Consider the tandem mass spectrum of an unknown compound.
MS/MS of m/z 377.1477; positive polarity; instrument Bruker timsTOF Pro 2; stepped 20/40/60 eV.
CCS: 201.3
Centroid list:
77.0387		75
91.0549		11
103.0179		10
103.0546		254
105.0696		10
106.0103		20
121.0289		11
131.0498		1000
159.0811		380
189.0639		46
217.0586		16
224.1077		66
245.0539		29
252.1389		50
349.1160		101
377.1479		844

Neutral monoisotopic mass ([M+H]+): 377.1477 - 1.0073 = 376.1404 Da
Of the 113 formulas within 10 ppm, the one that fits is C20H19F3N2O2 (+1.5 ppm, RDBE 11).
Working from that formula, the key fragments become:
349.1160 C18H16F3N2O2+, loss of ethylene (C2H4)
189.0639 C8H8F3N2+, loss of C12H12O2
103.0546 C8H7+, loss of C12H13F3N2O2
77.0387 C6H5+, loss of C14H15F3N2O2; phenyl
The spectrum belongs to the C20H19F3N2O2 compound O=C(NCC(F)(F)F)c1ccc(NC(=O)c2ccc(C3CCC3)cc2)cc1.
